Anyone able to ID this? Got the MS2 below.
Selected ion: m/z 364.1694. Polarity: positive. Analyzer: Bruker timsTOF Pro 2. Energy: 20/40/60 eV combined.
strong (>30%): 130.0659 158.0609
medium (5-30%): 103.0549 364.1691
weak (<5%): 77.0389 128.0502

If [M+H]+ is correct, the neutral compound is 364.1694 - 1.0073 = 363.1621 Da.
For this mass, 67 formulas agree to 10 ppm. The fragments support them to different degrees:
C26H21NO -0.5 ppm, 100%
C16H19F2N7O +0.6 ppm, 100%
C18H25N3O3S +1.3 ppm, 100%
C18H23ClFN5 -1.3 ppm, 100%
C13H20F3N7O2 -2.6 ppm, 100%
Both C18H25N3O3S and C26H21NO account for the product ions equally. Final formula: C18H25N3O3S (+1.3 ppm, RDBE 8).
With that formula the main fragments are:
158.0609 C10H8NO+, loss of C8H18N2O2S
130.0659 C9H8N+, loss of C9H18N2O3S
Annotated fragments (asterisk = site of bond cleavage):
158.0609 *C(=O)c1cccc2c1ccn2C
130.0659 *c1cccc2c1ccn2C
It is N-methyl-N-[1-(1-methyl-1H-indole-4-carbonyl)piperidin-4-yl]ethane-1-sulfonamide, C18H25N3O3S; SMILES string CCS(=O)(=O)N(C)C1CCN(C(=O)c2cccc3c2ccn3C)CC1.
